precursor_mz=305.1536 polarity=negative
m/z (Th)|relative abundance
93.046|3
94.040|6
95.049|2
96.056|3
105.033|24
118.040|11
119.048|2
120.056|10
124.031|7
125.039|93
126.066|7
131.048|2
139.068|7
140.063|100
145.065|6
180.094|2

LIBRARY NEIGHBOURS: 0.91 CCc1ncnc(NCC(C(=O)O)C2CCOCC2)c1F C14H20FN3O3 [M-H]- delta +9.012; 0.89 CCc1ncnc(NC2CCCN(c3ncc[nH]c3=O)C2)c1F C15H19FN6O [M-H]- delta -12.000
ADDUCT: [M-H]-
NEUTRAL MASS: 306.1604
CANDIDATE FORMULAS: C14H19FN6O (+1.4 ppm), C11H20F2N6O2 (-2.3 ppm), C12H24FN4O2P (-4.0 ppm), C11H23FN6OS (-9.6 ppm); 25 CHNOPSFCl formulas within 10 ppm
FORMULA: C14H19FN6O
FRAGMENTS: 140.063 C6H7FN3-; 139.068 C7H8FN2-; 126.066 C5H8N3O-; 124.031 C5H3FN3-; 120.056 C6H6N3-; 118.040 C6H4N3-; 94.040 C4H4N3-; 93.046 C5H5N2-
RDBE: 8
GROUPS: methoxy; pyrimidine; aryl fluoride
SMILES: CCc1ncnc(NC2CCc3nc(COC)nn3C2)c1F
INSTRUMENT: Bruker timsTOF Pro 2
COLLISION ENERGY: 60 eV
CCS: 178.1
